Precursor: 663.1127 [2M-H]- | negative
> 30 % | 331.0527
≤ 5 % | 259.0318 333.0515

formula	C13H17ClN2O4S
instrument	Bruker timsTOF Pro 2
collision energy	20 eV
ccs	227.9
